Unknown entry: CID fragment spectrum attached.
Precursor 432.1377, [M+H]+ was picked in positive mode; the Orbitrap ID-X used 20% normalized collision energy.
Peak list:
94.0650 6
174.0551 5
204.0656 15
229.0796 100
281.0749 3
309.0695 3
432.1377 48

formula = C24H21N3O3S
smiles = c1(N=C2SC(CC(=O)Nc3ccccc3OC)C(=O)N2c2ccccc2)ccccc1
